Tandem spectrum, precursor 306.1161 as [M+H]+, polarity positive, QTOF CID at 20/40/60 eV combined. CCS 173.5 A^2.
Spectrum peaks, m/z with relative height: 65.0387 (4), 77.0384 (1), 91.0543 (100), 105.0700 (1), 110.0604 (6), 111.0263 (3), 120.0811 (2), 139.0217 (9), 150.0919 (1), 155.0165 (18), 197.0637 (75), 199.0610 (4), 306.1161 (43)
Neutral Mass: 305.1086
Precursor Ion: C16H20NO3S+
Fragments: 197.0637 C10H13O2S+; 155.0165 C7H7O2S+; 139.0217 C7H7OS+; 110.0604 C6H8NO+; 91.0543 C7H7+
Formula: C16H19NO3S
Rdbe: 8
Groups: benzene ring; pyridine
Smiles: Cc1cccc(S(=O)(=O)CCCOc2ccc(C)nc2)c1
